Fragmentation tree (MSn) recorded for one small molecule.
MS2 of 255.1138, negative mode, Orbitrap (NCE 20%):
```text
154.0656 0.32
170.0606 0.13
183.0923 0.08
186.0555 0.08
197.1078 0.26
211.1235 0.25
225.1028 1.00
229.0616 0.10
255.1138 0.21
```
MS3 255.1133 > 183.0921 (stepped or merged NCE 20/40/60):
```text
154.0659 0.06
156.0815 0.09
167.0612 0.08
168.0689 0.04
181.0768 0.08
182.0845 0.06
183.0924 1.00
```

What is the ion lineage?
C15H15N2O2- -(C3H4O2)-> C12H11N2-
What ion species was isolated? [M-H]-. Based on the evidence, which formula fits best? C15H16N2O2. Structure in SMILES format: CCN1CCc2nc3ccccc3c(C(=O)O)c2C1.
